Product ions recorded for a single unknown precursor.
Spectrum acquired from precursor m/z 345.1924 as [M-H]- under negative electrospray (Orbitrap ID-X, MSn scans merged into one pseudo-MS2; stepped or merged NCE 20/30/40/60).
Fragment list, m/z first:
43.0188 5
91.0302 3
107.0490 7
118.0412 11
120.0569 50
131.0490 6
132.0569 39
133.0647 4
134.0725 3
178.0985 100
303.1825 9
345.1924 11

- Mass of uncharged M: 346.2005
- Looking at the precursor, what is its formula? C18H25N4O3-
- Peak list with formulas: 178.0985 C9H12N3O-, 132.0569 C7H6N3-, 120.0569 C6H6N3-
- Any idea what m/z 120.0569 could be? C6H6N3-
- To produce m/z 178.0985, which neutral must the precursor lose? C9H13NO2
- Which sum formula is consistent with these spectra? C18H26N4O3
- Unsaturation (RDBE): 8
- Identify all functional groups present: amide, pyridine, morpholine
- Inferred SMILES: CC(=O)NC1(C(=O)Nc2ccc(N3CCOCC3)cn2)CCCCC1
